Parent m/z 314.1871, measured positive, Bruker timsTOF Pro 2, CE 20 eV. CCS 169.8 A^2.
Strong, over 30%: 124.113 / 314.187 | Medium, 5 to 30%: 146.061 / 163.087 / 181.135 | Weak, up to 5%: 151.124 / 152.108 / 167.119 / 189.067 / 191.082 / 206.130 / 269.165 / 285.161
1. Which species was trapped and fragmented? [M+H]+
2. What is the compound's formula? C18H23N3O2
3. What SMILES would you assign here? c1(C)ccccc1OCc1noc(C23CCCCC2NCC3)n1
